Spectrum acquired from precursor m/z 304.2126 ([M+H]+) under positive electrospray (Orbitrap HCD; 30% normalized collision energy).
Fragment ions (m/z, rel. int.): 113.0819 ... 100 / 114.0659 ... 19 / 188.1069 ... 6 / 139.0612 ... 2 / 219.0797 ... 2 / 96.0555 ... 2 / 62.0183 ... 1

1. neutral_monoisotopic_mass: 303.2059
2. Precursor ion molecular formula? C16H26N5O+
3. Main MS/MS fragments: 188.1069 C12H14NO+; 113.0819 C4H9N4+
4. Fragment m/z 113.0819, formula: C4H9N4+
5. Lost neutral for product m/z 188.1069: C4H12N4
6. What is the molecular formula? C16H25N5O
7. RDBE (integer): 7
8. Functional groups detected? urea
9. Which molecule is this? 1-[(adamantan-2-yl)methyl]-3-[(1-methyl-1H-1,2,4-triazol-3-yl)methyl]urea
10. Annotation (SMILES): Cn1cnc(CNC(=O)NCC2C3CC4CC(C3)CC2C4)n1
